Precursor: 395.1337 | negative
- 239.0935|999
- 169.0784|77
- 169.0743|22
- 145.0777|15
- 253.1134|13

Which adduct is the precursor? [M-H]-
Which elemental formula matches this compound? C18H19F3N4O3
Which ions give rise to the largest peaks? 239.0935 C13H11N4O-
Proposed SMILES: Cc1cc(C)cc(-n2ncc3c(=O)n(CC(O)COCC(F)(F)F)cnc32)c1
Best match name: 1-(3,5-dimethylphenyl)-5-[2-hydroxy-3-(2,2,2-trifluoroethoxy)propyl]-1H,4H,5H-pyrazolo[3,4-d]pyrimidin-4-one
Instrument: Bruker timsTOF Pro 2
Energy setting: 40 eV
CCS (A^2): 191.6
